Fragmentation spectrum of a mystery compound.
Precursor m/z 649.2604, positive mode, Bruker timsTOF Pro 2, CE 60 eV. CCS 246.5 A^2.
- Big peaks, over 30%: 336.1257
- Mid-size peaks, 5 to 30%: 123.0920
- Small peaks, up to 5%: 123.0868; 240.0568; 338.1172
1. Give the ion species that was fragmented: [2M+Na]+
2. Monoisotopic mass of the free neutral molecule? 313.1361
3. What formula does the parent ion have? C32H38N10NaS2+
4. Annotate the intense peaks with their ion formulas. 336.1257 C16H19N5NaS+; 240.0568 C11H11N3NaS+; 123.0920 C7H11N2+
5. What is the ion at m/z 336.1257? C16H19N5NaS+
6. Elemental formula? C16H19N5S
7. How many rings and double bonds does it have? 10
8. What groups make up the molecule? thioether; benzene ring; pyrazole
9. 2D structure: Cc1cc(C)n(CCSc2nnc(-c3ccccc3)n2C)n1
